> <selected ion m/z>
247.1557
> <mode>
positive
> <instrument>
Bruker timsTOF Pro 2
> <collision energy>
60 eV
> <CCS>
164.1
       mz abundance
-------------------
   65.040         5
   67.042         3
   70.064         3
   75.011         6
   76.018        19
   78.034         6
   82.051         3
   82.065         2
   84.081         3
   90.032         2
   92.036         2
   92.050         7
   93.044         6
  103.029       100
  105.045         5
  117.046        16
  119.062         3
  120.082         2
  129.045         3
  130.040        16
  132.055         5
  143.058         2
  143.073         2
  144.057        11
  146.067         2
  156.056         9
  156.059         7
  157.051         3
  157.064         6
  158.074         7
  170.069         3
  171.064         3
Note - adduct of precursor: [M+H]+. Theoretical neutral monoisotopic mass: 246.1481. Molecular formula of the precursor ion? C13H19N4O+. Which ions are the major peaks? 144.057 C8H6N3+; 130.040 C7H4N3+; 117.046 C7H5N2+; 103.029 C6H3N2+; 76.018 C5H2N+. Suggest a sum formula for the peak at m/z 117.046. C7H5N2+. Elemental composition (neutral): C13H18N4O. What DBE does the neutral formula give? 7. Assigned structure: COCCN1CCN(c2ccc(C#N)nc2)CC1.
